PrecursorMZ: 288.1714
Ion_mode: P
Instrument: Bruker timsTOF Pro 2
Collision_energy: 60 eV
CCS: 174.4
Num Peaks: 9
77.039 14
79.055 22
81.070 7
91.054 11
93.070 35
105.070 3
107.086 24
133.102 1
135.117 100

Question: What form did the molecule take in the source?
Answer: [M+H]+
Question: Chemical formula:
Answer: C16H21N3O2
Question: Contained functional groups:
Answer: amide; pyrimidine
Question: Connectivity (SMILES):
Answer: Cc1cc(NC(=O)C23CC4CC(CC(C4)C2)C3)nc(=O)[nH]1
